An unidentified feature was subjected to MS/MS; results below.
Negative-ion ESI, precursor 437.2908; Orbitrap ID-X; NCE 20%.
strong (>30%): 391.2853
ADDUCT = [M+HCOO]-
FORMULA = C24H40O4
NAME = Isodeoxycholic acid
SMILES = CC(CCC(=O)O)C1CCC2C3C(O)CC4CCCCC4(C)C3CC(O)C12C
